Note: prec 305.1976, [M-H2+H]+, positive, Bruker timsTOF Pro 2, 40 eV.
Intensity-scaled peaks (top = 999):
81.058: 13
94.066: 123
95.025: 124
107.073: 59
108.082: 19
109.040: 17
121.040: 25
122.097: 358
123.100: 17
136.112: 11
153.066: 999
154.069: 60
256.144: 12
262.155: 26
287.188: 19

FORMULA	C16H26N4O2
SMILES	N1(C(=O)c2ccn(CCOC)n2)CCCC2(CCN(C)C2)C1
